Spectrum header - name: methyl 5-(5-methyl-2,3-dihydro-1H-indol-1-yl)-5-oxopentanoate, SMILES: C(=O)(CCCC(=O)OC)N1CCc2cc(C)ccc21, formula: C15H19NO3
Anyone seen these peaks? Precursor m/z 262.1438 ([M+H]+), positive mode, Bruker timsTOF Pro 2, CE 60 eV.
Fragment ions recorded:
+++, 30-100%	117.058 / 142.066 / 132.081 / 115.055 / 119.074 / 134.097 / 105.070
++, 5-30%	116.052
CCS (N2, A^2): 159.1
